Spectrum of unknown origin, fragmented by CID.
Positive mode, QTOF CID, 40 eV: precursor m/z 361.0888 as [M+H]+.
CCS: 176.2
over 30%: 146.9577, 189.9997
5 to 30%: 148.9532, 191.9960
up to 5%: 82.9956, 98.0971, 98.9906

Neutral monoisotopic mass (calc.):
360.0814
Loss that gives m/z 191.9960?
C9H15NS
Determine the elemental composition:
C14H20N2O5S2
Can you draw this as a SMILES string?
CN(CC(=O)NC1(C(=O)O)CCCCC1)S(=O)(=O)c1cccs1
Putative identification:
1-[2-(N-methylthiophene-2-sulfonamido)acetamido]cyclohexane-1-carboxylic acid
